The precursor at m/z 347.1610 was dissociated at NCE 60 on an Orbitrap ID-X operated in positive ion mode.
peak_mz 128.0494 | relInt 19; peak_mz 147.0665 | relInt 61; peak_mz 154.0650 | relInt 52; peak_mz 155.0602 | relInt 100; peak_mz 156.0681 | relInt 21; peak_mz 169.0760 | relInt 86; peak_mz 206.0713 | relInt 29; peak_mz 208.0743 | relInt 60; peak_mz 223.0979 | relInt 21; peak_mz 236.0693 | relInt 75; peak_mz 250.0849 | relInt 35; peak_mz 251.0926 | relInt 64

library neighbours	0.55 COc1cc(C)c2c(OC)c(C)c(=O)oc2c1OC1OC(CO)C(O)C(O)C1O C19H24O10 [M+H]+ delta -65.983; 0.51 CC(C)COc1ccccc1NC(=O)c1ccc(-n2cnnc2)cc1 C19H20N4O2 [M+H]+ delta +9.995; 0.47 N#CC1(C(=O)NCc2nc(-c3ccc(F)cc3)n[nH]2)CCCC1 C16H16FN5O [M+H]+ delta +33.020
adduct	[M+H]+
candidate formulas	C19H26N2S2 (0.0 ppm), C11H28ClN4O4P (+0.2 ppm), C19H18N6O (-1.4 ppm), C14H29F2O3PS (-1.7 ppm), C16H19FN6O2 (-4.7 ppm); 34 CHNOPSFCl formulas within 5 ppm
formula	C19H18N6O
smiles	Cc1cc(C)n(Cc2cccc(C(=O)Nc3cn4cccnc4n3)c2)n1
name	3-[(3,5-dimethyl-1H-pyrazol-1-yl)methyl]-N-{imidazo[1,2-a]pyrimidin-2-yl}benzamide
